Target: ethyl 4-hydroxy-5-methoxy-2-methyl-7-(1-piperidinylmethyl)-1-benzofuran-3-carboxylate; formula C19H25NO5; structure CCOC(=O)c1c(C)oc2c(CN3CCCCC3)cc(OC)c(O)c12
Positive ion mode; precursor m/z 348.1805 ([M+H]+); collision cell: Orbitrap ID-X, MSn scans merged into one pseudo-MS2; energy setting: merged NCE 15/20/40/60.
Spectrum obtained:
43.0179 8 C2H3O+
86.0961 6 C5H12N+
89.0385 5
90.0463 4
91.0541 7 C7H7+
115.0541 7
118.0412 5
119.0490 19
146.0361 8 C9H6O2+
147.0439 9 C9H7O2+
175.0390 10 C10H7O3+
189.0545 18 C11H9O3+
192.0416 5 C10H8O4+
217.0497 16 C12H9O4+
235.0600 100 C12H11O5+
263.0913 95 C14H15O5+
